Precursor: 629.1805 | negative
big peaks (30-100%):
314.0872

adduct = [2M-H]-
formula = C14H18FNO4S
fragments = 314.0872 C14H17FNO4S-
instrument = Bruker timsTOF Pro 2
collision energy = 20 eV
ccs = 241.2
